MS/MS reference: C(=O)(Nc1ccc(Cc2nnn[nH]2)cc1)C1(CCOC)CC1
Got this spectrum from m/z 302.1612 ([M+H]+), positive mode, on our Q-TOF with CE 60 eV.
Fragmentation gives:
Peak m/z;rel. int. %
158.097;100
144.081;92
119.074;69
85.066;61
132.046;60
130.066;55
172.114;53
118.066;49
